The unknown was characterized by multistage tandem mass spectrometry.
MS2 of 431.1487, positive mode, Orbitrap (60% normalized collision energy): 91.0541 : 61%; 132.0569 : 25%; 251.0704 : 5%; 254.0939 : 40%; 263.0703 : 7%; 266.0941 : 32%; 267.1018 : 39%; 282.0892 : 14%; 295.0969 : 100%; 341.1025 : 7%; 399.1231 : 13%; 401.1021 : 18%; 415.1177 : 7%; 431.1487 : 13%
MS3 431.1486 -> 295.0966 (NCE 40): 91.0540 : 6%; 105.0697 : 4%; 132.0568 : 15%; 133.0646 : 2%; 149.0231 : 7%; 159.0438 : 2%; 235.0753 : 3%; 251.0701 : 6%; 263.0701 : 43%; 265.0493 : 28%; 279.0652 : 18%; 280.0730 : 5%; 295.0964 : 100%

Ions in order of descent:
C26H23O6+ -(C8H8O2)-> C18H15O4+
Q: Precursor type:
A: [M+H]+
Q: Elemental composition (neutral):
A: C26H22O6
Q: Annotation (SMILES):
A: COc1ccccc1-c1c(C)oc2cc(OCC(=O)OCc3ccccc3)ccc2c1=O
